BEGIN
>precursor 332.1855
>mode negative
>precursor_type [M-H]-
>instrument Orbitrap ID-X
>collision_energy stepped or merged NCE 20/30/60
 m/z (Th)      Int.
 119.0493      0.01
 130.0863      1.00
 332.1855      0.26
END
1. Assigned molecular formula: C19H27NO4
2. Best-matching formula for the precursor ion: C19H26NO4-
3. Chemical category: Carboxylic acids and derivatives
4. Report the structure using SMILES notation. CCC(C)C(NC(=O)Cc1ccc2c(c1)CCC(C)(C)O2)C(=O)O
